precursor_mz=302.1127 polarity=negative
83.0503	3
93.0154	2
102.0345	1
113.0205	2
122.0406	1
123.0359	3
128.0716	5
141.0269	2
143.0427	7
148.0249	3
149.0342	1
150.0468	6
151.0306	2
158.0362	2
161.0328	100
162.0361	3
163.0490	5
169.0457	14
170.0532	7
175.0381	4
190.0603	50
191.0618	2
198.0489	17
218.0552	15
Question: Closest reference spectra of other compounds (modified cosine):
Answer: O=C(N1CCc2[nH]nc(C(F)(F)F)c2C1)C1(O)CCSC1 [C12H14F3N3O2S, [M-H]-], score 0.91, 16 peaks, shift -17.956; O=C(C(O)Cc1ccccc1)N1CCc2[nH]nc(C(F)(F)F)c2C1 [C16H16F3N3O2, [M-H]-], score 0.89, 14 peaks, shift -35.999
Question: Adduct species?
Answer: [M-H]-
Question: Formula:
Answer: C13H16F3N3O2
Question: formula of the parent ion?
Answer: C13H15F3N3O2-
Question: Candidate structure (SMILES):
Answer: c12c(C(F)(F)F)n[nH]c1CCN(C(=O)C(C)(O)C1CC1)C2
Question: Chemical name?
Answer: 2-cyclopropyl-2-hydroxy-1-[3-(trifluoromethyl)-1H,4H,5H,6H,7H-pyrazolo[4,3-c]pyridin-5-yl]propan-1-one
Question: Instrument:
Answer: Bruker timsTOF Pro 2
Question: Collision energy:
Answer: 40 eV
Question: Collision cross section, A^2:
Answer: 163.3
